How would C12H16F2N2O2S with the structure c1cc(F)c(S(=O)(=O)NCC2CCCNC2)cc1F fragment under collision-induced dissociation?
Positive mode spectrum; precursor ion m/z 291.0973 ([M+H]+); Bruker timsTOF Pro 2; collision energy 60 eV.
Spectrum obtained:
INTENSE, > 30 %: 113.020 82.065. MODERATE, 5–30 %: 141.027 96.081. FAINT, ≤ 5 %: 98.096 80.050 79.054 176.983 83.074 129.015 84.081 77.039.
CCS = 161.8
